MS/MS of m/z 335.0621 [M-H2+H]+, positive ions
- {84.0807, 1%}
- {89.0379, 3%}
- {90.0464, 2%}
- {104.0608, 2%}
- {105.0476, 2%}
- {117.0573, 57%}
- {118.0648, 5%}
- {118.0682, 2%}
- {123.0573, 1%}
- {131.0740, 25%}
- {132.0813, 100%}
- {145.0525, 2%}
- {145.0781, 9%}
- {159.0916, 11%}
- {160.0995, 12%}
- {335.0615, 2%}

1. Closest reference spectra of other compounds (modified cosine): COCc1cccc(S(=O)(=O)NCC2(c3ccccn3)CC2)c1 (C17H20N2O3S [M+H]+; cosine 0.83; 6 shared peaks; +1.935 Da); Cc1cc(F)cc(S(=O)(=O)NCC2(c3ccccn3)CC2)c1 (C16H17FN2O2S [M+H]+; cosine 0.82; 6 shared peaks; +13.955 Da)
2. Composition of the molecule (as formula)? C16H17ClN2O2S
3. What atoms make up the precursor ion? C16H16ClN2O2S+
4. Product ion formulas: 160.0995 C10H12N2+; 159.0916 C10H11N2+; 132.0813 C9H10N+; 131.0740 C9H9N+; 118.0648 C8H8N+; 117.0573 C8H7N+
5. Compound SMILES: CN1CCN(S(=O)(=O)c2cccc(Cl)c2)c2ccccc2C1
6. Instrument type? Bruker timsTOF Pro 2
7. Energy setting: 40 eV
8. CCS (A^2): 171.0
